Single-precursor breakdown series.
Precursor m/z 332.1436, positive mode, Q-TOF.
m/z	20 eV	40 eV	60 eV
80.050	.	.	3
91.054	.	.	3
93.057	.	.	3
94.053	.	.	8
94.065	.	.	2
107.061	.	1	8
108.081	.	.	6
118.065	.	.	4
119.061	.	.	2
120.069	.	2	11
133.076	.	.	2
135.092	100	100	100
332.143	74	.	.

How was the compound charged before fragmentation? [M+H]+
Write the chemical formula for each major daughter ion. 135.092 C8H11N2+; 120.069 C7H8N2+
Proposed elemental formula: C17H21N3O2S
Translate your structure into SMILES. O=S(=O)(NCc1cn2c(n1)CCCC2)c1ccc2c(c1)CCC2
